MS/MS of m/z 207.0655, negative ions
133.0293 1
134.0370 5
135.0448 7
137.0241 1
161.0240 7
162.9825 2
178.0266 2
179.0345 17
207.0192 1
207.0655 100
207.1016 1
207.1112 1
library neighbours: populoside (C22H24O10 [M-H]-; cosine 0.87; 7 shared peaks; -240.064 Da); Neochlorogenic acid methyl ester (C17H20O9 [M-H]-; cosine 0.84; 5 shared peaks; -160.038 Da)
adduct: [M-H]-
candidate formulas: C6H13ClN4O2 (+0.4 ppm), C9H14F2OS (-2.7 ppm), C11H12O4 (-3.8 ppm); 5 CHNOPSFCl formulas within 5 ppm
formula: C11H12O4
fragments: 179.0345 C9H7O4-, 161.0240 C9H5O3-, 135.0448 C8H7O2-, 134.0370 C8H6O2-
rdbe: 6
class: Cinnamic acids and derivatives / Hydroxycinnamic acids and derivatives
np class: Shikimates and Phenylpropanoids; Phenylpropanoids (C6-C3); Cinnamic acids and derivatives
groups: ester, phenol, benzene ring
smiles: CCOC(=O)C=Cc1ccc(O)c(O)c1
name: Ethyl caffeate
reported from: Solanum melongena, Vincetoxicum shaanxiense and 14 more
instrument: Orbitrap ID-X
collision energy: 20% (normalized)
